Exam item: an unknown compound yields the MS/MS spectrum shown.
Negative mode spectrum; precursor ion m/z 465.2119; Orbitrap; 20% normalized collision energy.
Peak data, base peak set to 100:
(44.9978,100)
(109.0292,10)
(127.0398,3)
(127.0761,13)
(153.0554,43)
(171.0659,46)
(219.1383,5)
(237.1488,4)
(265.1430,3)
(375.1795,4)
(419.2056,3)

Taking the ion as [M+HCOO]-, the neutral mass is 465.2119 - 44.9982 = 420.2137 Da.
Of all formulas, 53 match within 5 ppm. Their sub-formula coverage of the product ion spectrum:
C17H33N4O6P -0.2 ppm, 100%
C18H33ClN4O5 -0.6 ppm, 100%
C24H33FO3S +0.6 ppm, 100%
C16H29FN6O6 +1.0 ppm, 100%
C23H32O7 -2.6 ppm, 100%
Tie-break: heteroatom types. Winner C23H32O7 (-2.6 ppm, RDBE 8); runner-up C17H33N4O6P needs more element kinds.
Working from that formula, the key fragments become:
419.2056 C23H31O7-, loss of formic acid from the adduct (CH2O2)
375.1795 C21H27O6-, loss of C3H6O3
237.1488 C14H21O3-, loss of C10H12O6
219.1383 C14H19O2-, loss of C10H14O7
171.0659 C8H11O4-, loss of C16H22O5
153.0554 C8H9O3-, loss of C16H24O6
127.0761 C7H11O2-, loss of C17H22O7
109.0292 C6H5O2-, loss of C18H28O7
44.9978 CHO2-, loss of C23H32O7
Biosynthetic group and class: Terpenoids; Sesquiterpenoids; Drimane sesquiterpenoids
Family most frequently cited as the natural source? Trichocomaceae
The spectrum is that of threo-6'-Hydroxyustusolate C, C23H32O7, SMILES CC(O)C(O)C=CC=CC(=O)OC1C=C2COC(=O)C2(O)C2(C)CCCC(C)(C)C12.
